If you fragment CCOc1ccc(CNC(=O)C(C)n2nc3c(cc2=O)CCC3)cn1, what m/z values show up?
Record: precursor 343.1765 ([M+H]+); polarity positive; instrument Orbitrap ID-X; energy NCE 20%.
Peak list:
<mass_to_charge>191.0812 163.0865 136.0755 343.1752</mass_to_charge>
<intensity>1000 124 81 35</intensity>
<annotation>"C10H11N2O2+" "C9H11N2O+" "C8H10NO+" "C18H23N4O3+"</annotation>
